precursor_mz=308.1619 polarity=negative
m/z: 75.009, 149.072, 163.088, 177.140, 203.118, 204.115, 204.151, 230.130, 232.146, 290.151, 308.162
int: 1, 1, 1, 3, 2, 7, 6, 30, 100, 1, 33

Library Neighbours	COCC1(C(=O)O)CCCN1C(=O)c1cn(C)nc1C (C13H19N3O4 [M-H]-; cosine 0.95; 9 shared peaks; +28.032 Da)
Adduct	[M-H]-
Neutral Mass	309.1689
Candidate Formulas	C15H23N3O4 (+1.0 ppm), C18H22F3N (-4.1 ppm), C15H26ClF2NO (+6.7 ppm), C13H20FN7O (-7.0 ppm), C15H23F4NO (-7.8 ppm); 21 CHNOPSFCl formulas within 10 ppm
Formula	C15H23N3O4
Smiles	COCC1(C(=O)O)CCCN1C(=O)c1cn(C)nc1C(C)C
Instrument	Bruker timsTOF Pro 2
Collision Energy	20 eV
Ccs	173.3
